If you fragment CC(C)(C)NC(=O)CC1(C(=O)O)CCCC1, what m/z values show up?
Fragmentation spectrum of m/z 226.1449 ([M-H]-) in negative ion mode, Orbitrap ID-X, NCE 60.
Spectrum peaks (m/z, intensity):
# mz	rel. int.	label
41.9984	100	CNO-
107.0504	18	C7H7O-
109.0661	39	C7H9O-
122.0251	29	C6H4NO2-
125.0973	30	C8H13O-
126.0927	53	C7H12NO-
152.0721	21	C8H10NO2-
166.1241	19	C10H16NO-
